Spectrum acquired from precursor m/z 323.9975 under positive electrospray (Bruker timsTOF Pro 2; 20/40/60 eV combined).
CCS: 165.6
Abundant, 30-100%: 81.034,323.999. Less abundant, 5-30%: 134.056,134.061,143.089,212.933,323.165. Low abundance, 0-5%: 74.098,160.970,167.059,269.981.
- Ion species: [M+Na]+
- Which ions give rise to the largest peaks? 81.034 C5H5O+
- Composition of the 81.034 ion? C5H5O+
- MolecularFormula: C11H11NO5S2
- Notes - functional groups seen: carboxylic acid, sulfonamide, furan, thiophene
- Annotation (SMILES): CN(Cc1ccco1)S(=O)(=O)c1ccsc1C(=O)O
